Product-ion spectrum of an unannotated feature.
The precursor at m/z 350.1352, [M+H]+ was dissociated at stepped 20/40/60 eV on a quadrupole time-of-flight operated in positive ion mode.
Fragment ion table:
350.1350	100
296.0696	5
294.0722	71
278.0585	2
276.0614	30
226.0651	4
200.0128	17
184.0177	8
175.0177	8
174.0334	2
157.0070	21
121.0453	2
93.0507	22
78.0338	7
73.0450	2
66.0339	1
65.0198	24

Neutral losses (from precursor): C4H8 (butene) to 294.0722. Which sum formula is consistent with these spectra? C14H21F2N3O3S. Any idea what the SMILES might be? CC(C)(C)NS(=O)(=O)c1ccc(NC(=O)C(C)(C)C(F)F)nc1.
